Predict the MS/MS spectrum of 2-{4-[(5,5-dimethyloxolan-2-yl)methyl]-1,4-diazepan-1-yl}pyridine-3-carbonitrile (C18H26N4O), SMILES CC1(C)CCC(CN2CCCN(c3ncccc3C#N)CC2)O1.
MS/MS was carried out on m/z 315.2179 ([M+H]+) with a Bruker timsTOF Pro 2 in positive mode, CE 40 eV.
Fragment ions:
mz: [95.085,96.080,132.056,146.072,158.072,160.087,168.139,170.155,172.087,186.104,188.119,315.217]
intensity: [21,8,71,22,5,100,6,18,34,5,5,9]
annotation: ["C7H11+","C6H10N+","C7H6N3+","C8H8N3+","C9H8N3+","C9H10N3+","C10H18NO+","C10H20NO+","C10H10N3+","C11H12N3+","C11H14N3+","C18H27N4O+"]
Collision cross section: 171.9
